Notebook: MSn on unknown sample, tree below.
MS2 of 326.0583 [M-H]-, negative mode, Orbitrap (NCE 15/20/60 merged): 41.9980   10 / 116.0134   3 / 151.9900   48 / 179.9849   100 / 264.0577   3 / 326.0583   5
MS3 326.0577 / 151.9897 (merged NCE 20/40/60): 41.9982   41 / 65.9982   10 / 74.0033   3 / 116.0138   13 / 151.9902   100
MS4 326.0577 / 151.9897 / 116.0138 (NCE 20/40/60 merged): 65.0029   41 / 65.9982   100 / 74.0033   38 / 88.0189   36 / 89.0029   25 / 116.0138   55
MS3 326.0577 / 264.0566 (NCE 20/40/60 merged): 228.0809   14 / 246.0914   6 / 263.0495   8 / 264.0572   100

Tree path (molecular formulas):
C18H13ClNO3-, minus C11H10O2 gives C7H3ClNO-, minus ClH gives C7H2NO-
C18H13ClNO3-, minus CH2O3 gives C17H11ClN-
1. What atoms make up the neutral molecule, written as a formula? C18H14ClNO3
2. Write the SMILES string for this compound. c12cc(Cl)ccc1NC(=O)C2(O)C1CCc2ccccc2C1=O
